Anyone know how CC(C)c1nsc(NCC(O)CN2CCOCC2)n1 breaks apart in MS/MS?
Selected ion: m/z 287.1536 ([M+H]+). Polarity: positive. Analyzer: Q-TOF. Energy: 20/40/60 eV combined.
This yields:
287.154:999[C12H23N4O2S+] 200.086:551[C8H14N3OS+] 100.077:496[C5H10NO+] 144.104:209[C7H14NO2+] 269.144:205[C12H21N4OS+] 143.119:155[C7H15N2O+] 126.092:122[C7H12NO+] 156.060:114[C6H10N3S+] 182.075:75[C8H12N3S+] 201.084:54 114.092:47[C6H12NO+] 102.038:41 169.098:40 131.028:36 98.097:21[C6H12N+]
